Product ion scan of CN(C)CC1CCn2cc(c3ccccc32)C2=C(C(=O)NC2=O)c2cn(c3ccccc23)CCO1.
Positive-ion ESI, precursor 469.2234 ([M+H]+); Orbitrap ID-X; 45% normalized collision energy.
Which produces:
58.0650,100
84.0806,29
98.0962,14
469.2228,11
289.0974,8
82.0649,5
118.0651,3
424.1650,2
42.0339,2
